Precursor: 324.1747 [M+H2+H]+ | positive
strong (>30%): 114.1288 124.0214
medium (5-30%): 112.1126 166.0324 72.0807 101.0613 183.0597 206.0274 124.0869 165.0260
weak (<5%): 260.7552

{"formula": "C16H23N3O2S", "groups": "amide, tertiary amine, thioether, benzene ring", "smiles": "CN(CC(=O)Nc1ccccc1SCC(N)=O)C1CCCC1", "instrument": "Bruker timsTOF Pro 2", "collision_energy": "40 eV", "ccs": "177.3"}
